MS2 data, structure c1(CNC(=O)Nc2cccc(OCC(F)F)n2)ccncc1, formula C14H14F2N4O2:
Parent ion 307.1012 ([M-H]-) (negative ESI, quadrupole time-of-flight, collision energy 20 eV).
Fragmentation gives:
Weak [<5%]: 93.045,105.047,307.100
Medium [5-30%]: 92.014,153.046
Strong [>30%]: 133.041,173.054
